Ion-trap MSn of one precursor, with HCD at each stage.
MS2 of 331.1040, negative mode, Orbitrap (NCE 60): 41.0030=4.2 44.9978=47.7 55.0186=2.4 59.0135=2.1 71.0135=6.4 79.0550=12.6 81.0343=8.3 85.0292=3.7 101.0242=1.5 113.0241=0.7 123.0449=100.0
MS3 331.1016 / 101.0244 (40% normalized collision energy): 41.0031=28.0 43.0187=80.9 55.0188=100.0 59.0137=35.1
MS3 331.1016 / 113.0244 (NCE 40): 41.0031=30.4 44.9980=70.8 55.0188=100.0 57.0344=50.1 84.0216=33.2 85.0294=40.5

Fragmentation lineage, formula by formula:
C14H19O9-, minus C10H14O6 gives C4H5O3-
C14H19O9-, minus C9H14O6 gives C5H5O3-
{"adduct": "[M+HCOO]-", "formula": "C13H18O7", "name": "Orcinol glucoside", "smiles": "Cc1cc(O)cc(OC2OC(CO)C(O)C(O)C2O)c1"}
